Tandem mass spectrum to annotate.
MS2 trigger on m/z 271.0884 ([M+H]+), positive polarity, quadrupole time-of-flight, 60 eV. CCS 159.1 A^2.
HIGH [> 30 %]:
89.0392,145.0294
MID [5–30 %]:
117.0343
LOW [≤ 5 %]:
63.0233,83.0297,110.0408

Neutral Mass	270.0805
Precursor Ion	C15H12FN2O2+
Fragments	145.0294 C9H5O2+
Formula	C15H11FN2O2
Rdbe	11
Groups	amide, benzene ring, pyridine, furan, aryl fluoride
Smiles	O=C(NCc1ncccc1F)c1coc2ccccc12
